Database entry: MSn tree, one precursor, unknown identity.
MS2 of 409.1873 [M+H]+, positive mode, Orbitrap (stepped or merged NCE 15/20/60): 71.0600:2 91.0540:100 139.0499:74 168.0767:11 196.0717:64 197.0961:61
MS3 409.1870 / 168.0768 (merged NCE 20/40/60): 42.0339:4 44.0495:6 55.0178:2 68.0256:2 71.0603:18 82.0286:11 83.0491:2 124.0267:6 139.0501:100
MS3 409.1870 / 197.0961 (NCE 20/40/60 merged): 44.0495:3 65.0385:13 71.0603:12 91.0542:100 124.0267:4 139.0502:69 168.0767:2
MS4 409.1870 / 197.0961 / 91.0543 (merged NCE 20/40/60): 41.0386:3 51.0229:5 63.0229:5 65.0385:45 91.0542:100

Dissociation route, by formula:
C22H25N4O4+, minus C15H15NO2 gives C7H10N3O2+
C22H25N4O4+, minus C8H12N4O3 gives C14H13O+, minus C7H6O gives C7H7+
Q: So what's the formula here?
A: C22H24N4O4
Q: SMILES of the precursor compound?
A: COc1nn(C)cc1C(=O)NCC(=O)NCc1ccc(OCc2ccccc2)cc1
